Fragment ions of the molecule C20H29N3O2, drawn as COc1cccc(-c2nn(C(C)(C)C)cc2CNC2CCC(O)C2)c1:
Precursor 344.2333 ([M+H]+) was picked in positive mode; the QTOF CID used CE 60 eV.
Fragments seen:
strong (>30%): 117.0578 130.0654 144.0680 145.0526 160.0763 170.0606 172.0635 187.0870
medium (5-30%): 77.0386 103.0545 107.0497 115.0545 133.0651 140.0502 143.0606 147.0670 155.0610 156.0684 157.0754 171.0564
